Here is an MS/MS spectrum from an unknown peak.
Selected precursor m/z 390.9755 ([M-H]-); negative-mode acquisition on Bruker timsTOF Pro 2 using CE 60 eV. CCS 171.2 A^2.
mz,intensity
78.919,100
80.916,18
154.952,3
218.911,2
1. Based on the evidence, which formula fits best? C16H13BrN2O3S
2. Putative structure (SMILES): Cc1noc(-c2ccccc2)c1NS(=O)(=O)c1cccc(Br)c1
